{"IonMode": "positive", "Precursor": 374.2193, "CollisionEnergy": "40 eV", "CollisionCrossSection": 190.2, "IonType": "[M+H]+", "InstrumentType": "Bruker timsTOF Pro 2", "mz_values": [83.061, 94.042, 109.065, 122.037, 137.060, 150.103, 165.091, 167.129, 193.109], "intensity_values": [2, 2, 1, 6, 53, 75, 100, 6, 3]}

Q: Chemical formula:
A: C19H27N5O3
Q: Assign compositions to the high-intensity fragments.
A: 193.109 C9H13N4O+, 167.129 C8H15N4+, 165.091 C10H13O2+, 150.103 C8H12N3+, 137.060 C8H9O2+
Q: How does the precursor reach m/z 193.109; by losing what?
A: C10H15NO2
Q: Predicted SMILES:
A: CCOc1cc(CNC(=O)NC2CCCn3nc(CC)nc32)ccc1OC
Q: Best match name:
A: 1-[(3-ethoxy-4-methoxyphenyl)methyl]-3-{2-ethyl-5H,6H,7H,8H-[1,2,4]triazolo[1,5-a]pyridin-8-yl}urea
